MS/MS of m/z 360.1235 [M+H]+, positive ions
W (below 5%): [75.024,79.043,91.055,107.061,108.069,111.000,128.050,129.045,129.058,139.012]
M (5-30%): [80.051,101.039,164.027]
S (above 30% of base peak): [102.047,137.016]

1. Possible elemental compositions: C15H23ClN3O3P (-0.9 ppm), C17H18ClN5O2 (+3.7 ppm), C12H23FNO8P (+4.7 ppm), C14H24ClF2NO3S (+8.0 ppm), C10H20F6N3O2P (-9.8 ppm); 87 CHNOPSFCl formulas within 10 ppm
2. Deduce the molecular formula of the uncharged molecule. C17H18ClN5O2
3. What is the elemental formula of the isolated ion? C17H19ClN5O2+
4. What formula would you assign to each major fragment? 164.027 C9H7ClN+, 107.061 C6H7N2+, 80.051 C5H6N+
5. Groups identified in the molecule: methoxy; tertiary amine; benzene ring; pyrrolidine; aryl chloride
6. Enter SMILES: COC1CN(Cc2coc(-c3cccc(Cl)c3)n2)CC1c1c[nH]nn1
7. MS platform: Bruker timsTOF Pro 2
8. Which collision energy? 60 eV
9. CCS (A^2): 186.6
